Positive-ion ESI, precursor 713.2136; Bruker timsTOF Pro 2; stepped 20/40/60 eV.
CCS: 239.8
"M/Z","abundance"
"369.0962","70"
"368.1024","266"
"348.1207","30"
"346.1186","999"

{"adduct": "[2M+Na]+", "formula": "C20H15N3O3"}
